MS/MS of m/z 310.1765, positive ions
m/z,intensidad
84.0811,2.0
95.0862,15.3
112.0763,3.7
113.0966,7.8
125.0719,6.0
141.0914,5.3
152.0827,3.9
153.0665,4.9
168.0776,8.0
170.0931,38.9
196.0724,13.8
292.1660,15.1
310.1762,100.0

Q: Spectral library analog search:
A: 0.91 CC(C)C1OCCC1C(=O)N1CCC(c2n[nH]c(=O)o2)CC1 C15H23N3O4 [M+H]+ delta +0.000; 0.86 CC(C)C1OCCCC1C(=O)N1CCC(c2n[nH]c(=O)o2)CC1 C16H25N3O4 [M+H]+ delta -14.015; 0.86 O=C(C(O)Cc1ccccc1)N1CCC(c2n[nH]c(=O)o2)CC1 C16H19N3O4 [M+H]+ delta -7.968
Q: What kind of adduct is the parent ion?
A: [M+H]+
Q: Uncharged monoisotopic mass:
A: 309.1689
Q: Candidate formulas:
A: C15H23N3O4 (+1.2 ppm), C15H24ClN5 (-9.1 ppm), C13H22F3N3O2 (+9.1 ppm); 21 CHNOPSFCl formulas within 10 ppm
Q: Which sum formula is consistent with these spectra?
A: C15H23N3O4
Q: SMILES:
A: O1CCCC(C(=O)N2CCC(c3n[nH]c(=O)o3)CC2)C1CC
Q: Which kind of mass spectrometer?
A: Bruker timsTOF Pro 2
Q: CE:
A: 20/40/60 eV combined
Q: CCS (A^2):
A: 173.8
